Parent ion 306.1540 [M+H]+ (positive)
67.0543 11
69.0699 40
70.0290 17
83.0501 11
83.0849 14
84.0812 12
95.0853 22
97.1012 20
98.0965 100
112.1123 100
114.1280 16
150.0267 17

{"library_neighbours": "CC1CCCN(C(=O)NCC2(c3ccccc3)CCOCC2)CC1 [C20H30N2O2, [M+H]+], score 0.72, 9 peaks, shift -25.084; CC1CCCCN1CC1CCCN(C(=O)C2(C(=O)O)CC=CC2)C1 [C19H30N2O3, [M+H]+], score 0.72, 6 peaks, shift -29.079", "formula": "C12H18F3N5O", "rdbe": "5", "groups": "urea, piperidine, trifluoromethyl", "smiles": "CC1CC(C)CN(C(=O)NCc2nc(C(F)(F)F)n[nH]2)C1", "instrument": "Bruker timsTOF Pro 2", "collision_energy": "60 eV", "ccs": "167.9"}
